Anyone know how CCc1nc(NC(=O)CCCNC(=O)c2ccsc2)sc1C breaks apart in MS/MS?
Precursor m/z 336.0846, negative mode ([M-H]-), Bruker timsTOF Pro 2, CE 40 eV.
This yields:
194.028 [17] "C9H8NO2S-"
166.033 [36] "C8H8NOS-"
141.049 [100] "C6H9N2S-"
138.002 [6] "C6H4NOS-"
132.045 [5]
126.025 [5] "C5H6N2S-"
126.003 [3] "C5H4NOS-"
125.006 [5] "C6H5OS-"
123.026 [5]
114.038 [7] "C5H8NS-"
112.011 [49] "C4H4N2S-"
82.996 [55] "C4H3S-"
82.030 [5] "C4H4NO-"
Collision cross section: 178.5
